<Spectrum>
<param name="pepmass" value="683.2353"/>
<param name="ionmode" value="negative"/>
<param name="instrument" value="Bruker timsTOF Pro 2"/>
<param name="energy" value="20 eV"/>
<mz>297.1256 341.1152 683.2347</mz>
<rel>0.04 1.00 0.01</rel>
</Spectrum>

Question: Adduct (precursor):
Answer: [2M-H]-
Question: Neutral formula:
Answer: C18H18N2O5
Question: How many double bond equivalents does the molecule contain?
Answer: 11
Question: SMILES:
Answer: CCC(NC(=O)c1cccc(C(=O)O)n1)c1ccc2c(c1)OCCO2
